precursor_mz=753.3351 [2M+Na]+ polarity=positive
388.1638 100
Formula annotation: C21H23N3O3
MS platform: Bruker timsTOF Pro 2
Energy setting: stepped 20/40/60 eV
CCS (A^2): 275.0
